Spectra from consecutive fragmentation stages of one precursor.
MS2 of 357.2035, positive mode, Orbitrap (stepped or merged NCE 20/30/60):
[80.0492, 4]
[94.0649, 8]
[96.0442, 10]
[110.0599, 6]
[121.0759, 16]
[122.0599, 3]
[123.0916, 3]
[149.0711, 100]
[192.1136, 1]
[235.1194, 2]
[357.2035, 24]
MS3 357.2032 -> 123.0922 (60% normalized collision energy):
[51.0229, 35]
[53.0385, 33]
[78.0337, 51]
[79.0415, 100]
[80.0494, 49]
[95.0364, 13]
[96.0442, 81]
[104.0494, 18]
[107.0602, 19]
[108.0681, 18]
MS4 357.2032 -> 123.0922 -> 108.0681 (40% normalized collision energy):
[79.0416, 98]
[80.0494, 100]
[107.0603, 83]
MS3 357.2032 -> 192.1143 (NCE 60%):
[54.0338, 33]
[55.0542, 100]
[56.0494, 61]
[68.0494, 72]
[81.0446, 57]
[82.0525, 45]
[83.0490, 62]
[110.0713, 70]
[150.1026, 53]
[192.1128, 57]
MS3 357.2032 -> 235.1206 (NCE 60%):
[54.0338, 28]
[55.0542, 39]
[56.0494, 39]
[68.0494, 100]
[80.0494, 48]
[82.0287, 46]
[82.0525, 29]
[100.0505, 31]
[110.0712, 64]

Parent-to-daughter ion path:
C18H25N6O2+ -(C11H14N4O2)-> C7H11N2+ -(CH3)-> C6H8N2+
C18H25N6O2+ -(C7H10N2)-> C11H15N4O2+
Q: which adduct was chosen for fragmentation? [M+H]+
Molecular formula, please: C18H24N6O2
Top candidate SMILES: CN(C)c1ncccc1C(=O)NCC1CCC(c2nc(C3CC3)n[nH]2)O1
